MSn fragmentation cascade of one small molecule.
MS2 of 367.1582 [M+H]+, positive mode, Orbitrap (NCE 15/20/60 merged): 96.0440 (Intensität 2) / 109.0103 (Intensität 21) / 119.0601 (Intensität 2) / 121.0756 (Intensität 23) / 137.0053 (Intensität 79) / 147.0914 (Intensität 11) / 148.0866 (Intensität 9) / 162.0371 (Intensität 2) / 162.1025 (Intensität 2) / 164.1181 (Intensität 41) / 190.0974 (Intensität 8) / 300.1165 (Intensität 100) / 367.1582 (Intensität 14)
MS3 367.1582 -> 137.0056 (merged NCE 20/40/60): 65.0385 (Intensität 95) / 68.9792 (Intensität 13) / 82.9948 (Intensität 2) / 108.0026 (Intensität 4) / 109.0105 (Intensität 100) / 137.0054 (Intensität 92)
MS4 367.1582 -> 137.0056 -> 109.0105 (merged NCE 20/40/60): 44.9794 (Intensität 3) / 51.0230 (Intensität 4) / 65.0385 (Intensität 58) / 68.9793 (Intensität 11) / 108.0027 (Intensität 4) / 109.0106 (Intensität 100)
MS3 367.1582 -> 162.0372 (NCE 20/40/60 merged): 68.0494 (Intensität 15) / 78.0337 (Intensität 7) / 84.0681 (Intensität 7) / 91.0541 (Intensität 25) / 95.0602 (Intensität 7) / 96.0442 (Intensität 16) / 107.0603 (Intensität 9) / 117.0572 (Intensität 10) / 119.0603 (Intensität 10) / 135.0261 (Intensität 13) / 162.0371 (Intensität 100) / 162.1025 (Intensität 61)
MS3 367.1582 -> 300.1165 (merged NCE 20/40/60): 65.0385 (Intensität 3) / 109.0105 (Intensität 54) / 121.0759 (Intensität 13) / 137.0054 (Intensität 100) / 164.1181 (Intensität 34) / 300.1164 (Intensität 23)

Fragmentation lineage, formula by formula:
C20H23N4OS+ -(C13H18N4)-> C7H5OS+ -(CO)-> C6H5S+
C20H23N4OS+ -(C11H15N3O)-> C9H8NS+
C20H23N4OS+ -(C4H5N)-> C16H18N3OS+
FORMULA	C20H22N4OS
SMILES	O=C(CC(c1cccs1)n1cccc1)N1CCN(c2ccccn2)CC1
